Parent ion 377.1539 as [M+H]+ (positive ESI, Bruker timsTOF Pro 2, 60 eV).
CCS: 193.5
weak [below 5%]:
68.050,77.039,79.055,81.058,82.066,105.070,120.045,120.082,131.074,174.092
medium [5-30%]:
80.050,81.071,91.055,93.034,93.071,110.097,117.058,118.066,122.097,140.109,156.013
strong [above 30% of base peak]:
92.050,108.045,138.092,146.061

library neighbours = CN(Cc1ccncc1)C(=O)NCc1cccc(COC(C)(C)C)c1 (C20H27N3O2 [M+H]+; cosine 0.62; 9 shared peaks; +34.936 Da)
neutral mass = 376.1457
candidate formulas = C14H27F3N2O2S2 (0.0 ppm), C12H21F5N6S (-0.6 ppm), C19H24N2O4S (+2.5 ppm), C17H26FO6P (+4.0 ppm), C15H17F5N6 (+8.3 ppm); 107 CHNOPSFCl formulas within 10 ppm
formula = C19H24N2O4S
smiles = O=C(Nc1ccc(S(=O)(=O)N2CC3CC4CC3C2C4O)cc1)C1CCC1
